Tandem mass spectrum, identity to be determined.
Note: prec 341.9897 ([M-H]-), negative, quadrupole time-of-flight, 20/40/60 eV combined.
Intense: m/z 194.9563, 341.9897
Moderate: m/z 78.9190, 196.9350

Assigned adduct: [M-H]-. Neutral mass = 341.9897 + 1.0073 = 342.9970 Da.
Allowing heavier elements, C15H10BrN3O2 fits at +3.9 ppm (RDBE 12).
Top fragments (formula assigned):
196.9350 C6H2BrN2O-, loss of C9H7NO
78.9190 Br-, loss of C15H9N3O2; bromide
Fragment-to-structure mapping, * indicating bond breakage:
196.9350 *C(=O)Nc1cc(Br)ccn1
Structure: O=C(Nc1cc(Br)ccn1)c1cc(-c2ccccc2)no1 (C15H10BrN3O2).
